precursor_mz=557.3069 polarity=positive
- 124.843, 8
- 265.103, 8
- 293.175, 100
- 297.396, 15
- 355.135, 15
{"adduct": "[2M+Na]+", "neutral_mass": "267.1583", "formula": "C13H21N3O3", "instrument": "Bruker timsTOF Pro 2", "collision_energy": "60 eV", "ccs": "245.9"}
